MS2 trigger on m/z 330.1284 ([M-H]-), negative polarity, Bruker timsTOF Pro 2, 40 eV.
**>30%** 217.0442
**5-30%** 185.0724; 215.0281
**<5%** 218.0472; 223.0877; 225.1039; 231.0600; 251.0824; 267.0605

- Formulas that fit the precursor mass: C17H21N3O2S (+0.7 ppm), C14H19F2N3O4 (+4.0 ppm), C10H18FN9OS (+5.3 ppm), C10H26N3O5PS (+7.8 ppm), C13H27ClFNO3S (-8.3 ppm); 52 CHNOPSFCl formulas within 10 ppm
- Top-ranked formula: C17H21N3O2S
- Total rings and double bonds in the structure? 9
- What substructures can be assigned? amide, thioether, benzene ring, pyrimidine
- Putative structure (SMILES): Cc1c(-c2ccccc2)[nH]c(SCCCC(=O)N(C)C)nc1=O
- Which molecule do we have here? N,N-dimethyl-4-[(5-methyl-4-oxo-6-phenyl-1,4-dihydropyrimidin-2-yl)sulfanyl]butanamide
